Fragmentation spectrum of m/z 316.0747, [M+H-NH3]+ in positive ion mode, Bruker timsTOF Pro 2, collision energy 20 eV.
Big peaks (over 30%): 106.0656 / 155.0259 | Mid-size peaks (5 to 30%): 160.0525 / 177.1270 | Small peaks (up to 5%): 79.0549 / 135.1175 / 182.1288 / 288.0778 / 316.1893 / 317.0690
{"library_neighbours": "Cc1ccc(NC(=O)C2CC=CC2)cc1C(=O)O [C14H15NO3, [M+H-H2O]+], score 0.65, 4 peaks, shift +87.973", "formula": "C17H17ClN2O3", "fragments": "155.0259 C8H8ClO+, 106.0656 C7H8N+", "smiles": "c1(OC)ccc(Cl)cc1CC(=O)NC(C(N)=O)c1ccccc1"}
